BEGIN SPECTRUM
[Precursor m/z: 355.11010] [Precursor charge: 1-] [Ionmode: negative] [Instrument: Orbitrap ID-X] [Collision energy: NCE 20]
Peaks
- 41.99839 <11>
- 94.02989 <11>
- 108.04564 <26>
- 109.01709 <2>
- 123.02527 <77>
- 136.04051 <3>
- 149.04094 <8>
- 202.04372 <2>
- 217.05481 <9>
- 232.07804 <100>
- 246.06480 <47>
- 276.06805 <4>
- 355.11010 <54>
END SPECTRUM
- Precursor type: [M-H]-
- Interpret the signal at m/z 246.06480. C12H10N2O4-
- What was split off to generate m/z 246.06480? C7H6F
- Any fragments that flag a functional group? 41.99839 = cyanate
- What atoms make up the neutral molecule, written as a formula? C19H17FN2O4
- How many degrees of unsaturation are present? 12
- Substructure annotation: amide; benzene ring; pyridine; furan; aryl fluoride
- Which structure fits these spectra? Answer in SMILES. Cn1cc(OCc2ccc(F)cc2)c(=O)cc1C(=O)NCc1ccco1
